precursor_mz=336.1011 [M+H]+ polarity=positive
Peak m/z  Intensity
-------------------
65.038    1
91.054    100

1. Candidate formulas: C18H14ClN5 (+0.2 ppm), C15H23ClFNS2 (-1.9 ppm), C11H24F2NO2PS2 (-4.7 ppm); 40 CHNOPSFCl formulas within 5 ppm
2. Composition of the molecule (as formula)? C18H14ClN5
3. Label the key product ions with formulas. 91.054 C7H7+
4. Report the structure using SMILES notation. Clc1ccc(-n2ncc3c(NCc4ccccc4)ncnc32)cc1
5. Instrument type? Orbitrap ID-X
6. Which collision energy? NCE 45%
